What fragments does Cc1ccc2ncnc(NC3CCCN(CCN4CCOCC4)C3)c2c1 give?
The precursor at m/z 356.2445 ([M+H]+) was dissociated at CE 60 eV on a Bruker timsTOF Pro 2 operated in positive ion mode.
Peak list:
(70.065 0.11)[C4H8N+] (84.081 0.09)[C5H10N+] (100.075 0.02)[C5H10NO+] (114.091 1.00)[C6H12NO+] (143.061 0.05)[C9H7N2+] (184.087 0.16)[C11H10N3+] (196.087 0.03)[C12H10N3+] (198.104 0.02)[C12H12N3+] (224.119 0.04)[C14H14N3+] (226.134 0.21)[C14H16N3+]
Collision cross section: 185.3
